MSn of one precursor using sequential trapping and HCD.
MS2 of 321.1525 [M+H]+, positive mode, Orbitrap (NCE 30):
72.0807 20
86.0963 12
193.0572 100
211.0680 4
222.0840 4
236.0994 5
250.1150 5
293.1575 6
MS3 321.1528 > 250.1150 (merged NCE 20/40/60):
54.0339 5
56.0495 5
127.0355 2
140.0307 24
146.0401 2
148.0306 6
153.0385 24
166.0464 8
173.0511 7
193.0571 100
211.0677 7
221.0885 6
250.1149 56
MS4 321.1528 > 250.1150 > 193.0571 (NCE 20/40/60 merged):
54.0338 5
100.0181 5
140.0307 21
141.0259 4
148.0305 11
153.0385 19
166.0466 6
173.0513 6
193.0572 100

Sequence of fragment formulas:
C16H19F2N4O+ -(C3H5NO)-> C13H14F2N3+ -(C3H7N)-> C10H7F2N2+
{"formula": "C16H18F2N4O", "smiles": "CC1CN(Cc2ccn(-c3c(F)cccc3F)n2)CC(=O)N1C"}
